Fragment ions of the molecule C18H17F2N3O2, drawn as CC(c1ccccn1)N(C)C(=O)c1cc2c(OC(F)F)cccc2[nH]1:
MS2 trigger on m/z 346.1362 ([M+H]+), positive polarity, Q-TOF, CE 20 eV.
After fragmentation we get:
- HIGH [>30%]: 106.066,137.108,346.137
- MID [5-30%]: 241.078,315.094
- LOW [<5%]: 163.087,184.058,210.037,289.115,326.130
CCS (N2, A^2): 184.8
